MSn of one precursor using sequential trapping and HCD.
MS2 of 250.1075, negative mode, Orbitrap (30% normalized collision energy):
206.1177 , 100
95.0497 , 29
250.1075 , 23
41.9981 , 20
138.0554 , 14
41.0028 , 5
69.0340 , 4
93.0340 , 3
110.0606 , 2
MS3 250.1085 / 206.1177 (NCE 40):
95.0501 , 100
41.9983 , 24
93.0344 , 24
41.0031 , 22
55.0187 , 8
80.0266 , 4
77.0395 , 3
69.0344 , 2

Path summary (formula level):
C13H16NO4-, minus CO2 gives C12H16NO2-
Q: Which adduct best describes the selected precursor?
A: [M-H]-
Q: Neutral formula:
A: C13H17NO4
Q: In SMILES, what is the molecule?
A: Cc1cc(C)c(C(=O)N2CCC(C)(C(=O)O)C2)o1
Q: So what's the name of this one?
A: 1-(3,5-dimethylfuran-2-carbonyl)-3-methylpyrrolidine-3-carboxylic acid
